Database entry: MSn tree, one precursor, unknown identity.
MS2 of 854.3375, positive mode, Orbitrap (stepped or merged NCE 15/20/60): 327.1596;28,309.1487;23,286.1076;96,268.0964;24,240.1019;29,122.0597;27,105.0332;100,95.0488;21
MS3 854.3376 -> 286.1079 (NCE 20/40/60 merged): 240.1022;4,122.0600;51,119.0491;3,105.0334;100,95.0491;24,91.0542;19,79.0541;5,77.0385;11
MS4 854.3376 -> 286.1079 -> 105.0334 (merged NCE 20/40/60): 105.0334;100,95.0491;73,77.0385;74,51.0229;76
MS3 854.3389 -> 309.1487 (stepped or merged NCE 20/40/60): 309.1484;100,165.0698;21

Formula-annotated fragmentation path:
C47H52NO14+ -(C31H36O10)-> C16H16NO4+ -(C9H11NO3)-> C7H5O+
adduct: [M+H]+
formula: C47H51NO14
class: Prenol lipids / Diterpenoids
smiles: CC(=O)OC1C(=O)C2(C)C(O)CC3OCC3(OC(C)=O)C2C(OC(=O)c2ccccc2)C2(O)CC(OC(=O)C(O)C(NC(=O)c3ccccc3)c3ccccc3)C(C)=C1C2(C)C
